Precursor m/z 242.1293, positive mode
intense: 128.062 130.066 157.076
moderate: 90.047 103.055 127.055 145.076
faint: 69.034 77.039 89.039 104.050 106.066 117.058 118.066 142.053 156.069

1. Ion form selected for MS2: [M+H]+
2. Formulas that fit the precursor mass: C14H15N3O (+2.1 ppm), C12H20NO2P (-4.7 ppm), C6H19N5O3S (+4.8 ppm), C13H20ClNO (-5.5 ppm); 10 CHNOPSFCl formulas within 10 ppm
3. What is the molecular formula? C14H15N3O
4. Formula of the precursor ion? C14H16N3O+
5. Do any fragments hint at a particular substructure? 77.039 = phenyl
6. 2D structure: c1cnn(-c2ccc(CNC(=O)C3CC3)cc2)c1
7. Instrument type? Bruker timsTOF Pro 2
8. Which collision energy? 40 eV
9. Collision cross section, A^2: 161.8
